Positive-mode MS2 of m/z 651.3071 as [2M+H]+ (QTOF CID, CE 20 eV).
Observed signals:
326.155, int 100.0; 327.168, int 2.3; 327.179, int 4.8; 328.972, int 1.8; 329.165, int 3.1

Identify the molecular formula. C17H21F2NO3
Write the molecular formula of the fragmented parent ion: C34H43F4N2O6+
